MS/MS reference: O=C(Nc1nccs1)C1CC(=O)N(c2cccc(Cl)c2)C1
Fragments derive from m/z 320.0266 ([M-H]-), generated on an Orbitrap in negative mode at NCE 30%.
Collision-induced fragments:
mz = { 181.0067, 208.0160, 320.0254, 99.0015, 220.0160, 83.9907 };
RelativeIntensity = { 100, 16, 11, 9, 2, 2 };
